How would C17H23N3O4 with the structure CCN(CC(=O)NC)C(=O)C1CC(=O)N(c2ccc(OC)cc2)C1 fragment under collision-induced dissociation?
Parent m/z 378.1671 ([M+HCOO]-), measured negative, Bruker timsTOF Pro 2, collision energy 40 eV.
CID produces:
strong (>30%): 107.0372 111.0330 [C5H5NO2-] 115.0889 [C5H11N2O-] 140.0720 [C7H10NO2-] 152.0715 [C8H10NO2-] 201.0422 216.0659 [C12H10NO3-]
medium (5-30%): 113.0737 [C5H9N2O-] 122.0614 [C7H8NO-] 126.0566 [C6H8NO2-] 134.0247 [C7H4NO2-] 167.0805 175.0647 [C10H9NO2-] 207.1146 [C11H15N2O2-] 218.0819 [C12H12NO3-] 260.1162 275.1395 [C15H19N2O3-]
weak (<5%): 95.0139 [C5H3O2-] 126.0926 [C7H12NO-] 209.0932 [C10H13N2O3-]
Ion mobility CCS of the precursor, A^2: 194.8
